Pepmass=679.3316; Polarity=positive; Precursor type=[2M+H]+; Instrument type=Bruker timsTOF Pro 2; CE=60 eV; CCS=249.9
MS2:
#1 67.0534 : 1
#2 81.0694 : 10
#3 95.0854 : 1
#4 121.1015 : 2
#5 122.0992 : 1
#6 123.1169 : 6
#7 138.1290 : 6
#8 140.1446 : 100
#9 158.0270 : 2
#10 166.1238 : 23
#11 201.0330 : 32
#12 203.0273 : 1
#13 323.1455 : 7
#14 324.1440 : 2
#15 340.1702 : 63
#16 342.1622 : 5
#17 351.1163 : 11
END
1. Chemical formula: C16H25N3O3S
2. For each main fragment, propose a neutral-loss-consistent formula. 201.0330 C7H9N2O3S+; 166.1238 C10H16NO+; 140.1446 C9H18N+; 123.1169 C9H15+; 81.0694 C6H9+
3. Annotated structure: c1(C)c(C(=O)N2CCCC2C2CCCC2)[nH]c(C)c1S(N)(=O)=O
4. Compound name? 5-(2-cyclopentylpyrrolidine-1-carbonyl)-2,4-dimethyl-1H-pyrrole-3-sulfonamide
